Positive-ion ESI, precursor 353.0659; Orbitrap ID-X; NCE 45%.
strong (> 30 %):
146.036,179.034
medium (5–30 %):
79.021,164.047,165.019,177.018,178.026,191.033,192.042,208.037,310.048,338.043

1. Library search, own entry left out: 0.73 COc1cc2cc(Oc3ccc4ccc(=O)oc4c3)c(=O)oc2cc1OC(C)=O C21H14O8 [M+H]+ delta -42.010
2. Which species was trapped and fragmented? [M+H]+
3. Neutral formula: C19H12O7
4. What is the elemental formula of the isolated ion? C19H13O7+
5. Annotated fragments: 338.043 C18H10O7+; 192.042 C10H8O4+; 179.034 C9H7O4+; 164.047 C9H8O3+; 146.036 C9H6O2+
6. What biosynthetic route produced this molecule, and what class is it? Shikimates and Phenylpropanoids / Coumarins / Simple coumarins
7. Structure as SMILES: COc1cc2cc(Oc3ccc4ccc(=O)oc4c3)c(=O)oc2cc1O
8. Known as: Daphnoretin
9. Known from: Wikstroemia indica, Stellera chamaejasme and others
